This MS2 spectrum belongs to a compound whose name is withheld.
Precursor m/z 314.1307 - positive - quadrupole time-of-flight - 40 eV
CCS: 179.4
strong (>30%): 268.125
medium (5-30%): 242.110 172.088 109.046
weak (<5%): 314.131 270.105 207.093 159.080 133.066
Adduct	[M+H]+
Precursor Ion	C17H17FN3O2+
Diagnostic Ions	109.046 = fluorobenzyl
Formula	C17H16FN3O2
Rdbe	11
Smiles	CC(O)C(=O)Nc1ccc2[nH]c(Cc3ccccc3F)nc2c1
